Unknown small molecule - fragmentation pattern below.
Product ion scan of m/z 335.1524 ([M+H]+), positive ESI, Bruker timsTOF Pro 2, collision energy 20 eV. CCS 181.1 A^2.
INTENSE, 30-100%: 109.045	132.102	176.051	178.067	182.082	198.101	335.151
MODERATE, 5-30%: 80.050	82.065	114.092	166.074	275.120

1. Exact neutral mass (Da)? 334.1441
2. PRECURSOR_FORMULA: C16H20FN4O3+
3. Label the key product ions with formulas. 132.102 C6H14NO2+, 114.092 C6H12NO+, 109.045 C7H6F+
4. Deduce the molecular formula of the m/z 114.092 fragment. C6H12NO+
5. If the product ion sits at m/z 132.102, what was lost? C10H6FN3O
6. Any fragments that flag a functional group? 109.045 = fluorobenzyl
7. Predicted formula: C16H19FN4O3
8. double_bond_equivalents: 9
9. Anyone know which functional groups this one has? amide, alcohol, methoxy, benzene ring, pyrrolidine, aryl fluoride
10. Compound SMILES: COC1CC(CO)N(C(=O)c2cn(Cc3cccc(F)c3)nn2)C1
